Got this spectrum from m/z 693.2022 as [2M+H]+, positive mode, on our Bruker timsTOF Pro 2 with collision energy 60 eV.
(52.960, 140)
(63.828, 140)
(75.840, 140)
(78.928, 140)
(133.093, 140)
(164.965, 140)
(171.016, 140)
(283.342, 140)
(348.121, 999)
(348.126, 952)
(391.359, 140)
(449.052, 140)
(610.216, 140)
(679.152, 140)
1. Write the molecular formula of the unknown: C17H18N2O4S
2. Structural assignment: c1cccc(C2CN(C(=O)c3csc(COC)n3)CC2C(=O)O)c1
